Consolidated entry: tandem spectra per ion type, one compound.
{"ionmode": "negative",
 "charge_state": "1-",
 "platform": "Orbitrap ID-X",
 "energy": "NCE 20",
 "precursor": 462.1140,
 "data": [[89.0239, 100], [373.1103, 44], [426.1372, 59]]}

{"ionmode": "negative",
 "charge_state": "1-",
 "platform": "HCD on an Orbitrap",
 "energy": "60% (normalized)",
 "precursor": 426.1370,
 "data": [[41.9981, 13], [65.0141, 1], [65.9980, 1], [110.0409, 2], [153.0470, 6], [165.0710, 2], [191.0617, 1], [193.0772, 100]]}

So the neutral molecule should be 427.1446 from 462.1140 as [M+Cl]-; 427.1443 from 426.1370 as [M-H]-.
formula: C24H18FN5O2
fragments: from the [M+Cl]- precursor, 426.1372 C24H17FN5O2-, 373.1103 C21H14FN4O2-
smiles: N#CCCn1cc(C(=O)Nc2ccc(F)c(C(N)=O)c2)c(-c2cccc3ccccc23)n1
